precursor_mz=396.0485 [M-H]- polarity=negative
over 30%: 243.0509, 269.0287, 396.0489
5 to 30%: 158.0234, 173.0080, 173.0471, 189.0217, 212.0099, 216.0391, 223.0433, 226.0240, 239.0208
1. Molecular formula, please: C16H11ClF3N5O2
2. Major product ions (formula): 223.0433 C9H5F2N4O-, 173.0471 C8H5N4O-
3. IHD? 12
4. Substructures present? amide, methoxy, benzene ring, pyrazole, trifluoromethyl, aryl chloride
5. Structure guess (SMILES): COc1ccc(-n2ncc(C(=O)Nc3cccc(Cl)c3)c2C(F)(F)F)nn1
6. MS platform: Bruker timsTOF Pro 2
7. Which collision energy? 20 eV
8. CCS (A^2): 196.5
